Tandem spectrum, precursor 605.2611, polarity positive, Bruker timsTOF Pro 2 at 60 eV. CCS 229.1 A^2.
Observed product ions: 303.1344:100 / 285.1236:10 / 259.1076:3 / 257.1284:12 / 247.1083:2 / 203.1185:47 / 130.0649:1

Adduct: [2M+H]+
Formula: C16H18N2O4
Smiles: O=C(O)C1CC(=O)N(c2cccc(N3CCCCC3=O)c2)C1
